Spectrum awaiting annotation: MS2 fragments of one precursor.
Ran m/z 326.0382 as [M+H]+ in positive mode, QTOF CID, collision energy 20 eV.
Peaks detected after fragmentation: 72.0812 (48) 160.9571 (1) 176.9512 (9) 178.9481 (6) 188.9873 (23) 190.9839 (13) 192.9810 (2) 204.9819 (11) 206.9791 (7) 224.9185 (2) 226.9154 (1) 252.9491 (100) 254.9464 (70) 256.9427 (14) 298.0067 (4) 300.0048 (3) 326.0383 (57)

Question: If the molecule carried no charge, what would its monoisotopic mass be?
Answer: 325.0306
Question: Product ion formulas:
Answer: 298.0067 C10H14Cl2NO3S+; 252.9491 C8H7Cl2O3S+; 188.9873 C8H7Cl2O+; 72.0812 C4H10N+
Question: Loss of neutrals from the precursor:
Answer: C2H4 (ethylene) to 298.0067, C4H11N (diethylamine) to 252.9491
Question: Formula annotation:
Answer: C12H17Cl2NO3S
Question: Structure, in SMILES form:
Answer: CCOc1cc(Cl)c(S(=O)(=O)N(CC)CC)cc1Cl
Question: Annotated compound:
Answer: 2,5-dichloro-4-ethoxy-N,N-diethylbenzene-1-sulfonamide
